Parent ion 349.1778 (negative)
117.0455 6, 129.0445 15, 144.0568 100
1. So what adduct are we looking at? [M-H]-
2. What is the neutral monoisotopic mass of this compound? 350.1855
3. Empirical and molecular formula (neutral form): C19H22N6O
4. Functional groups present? lactam, pyridine, pyrazole
5. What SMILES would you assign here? CN1C(=O)CCC(CNc2ccnc3ccncc23)C1c1cnn(C)c1
6. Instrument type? Bruker timsTOF Pro 2
7. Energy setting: 60 eV
8. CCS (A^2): 185.6
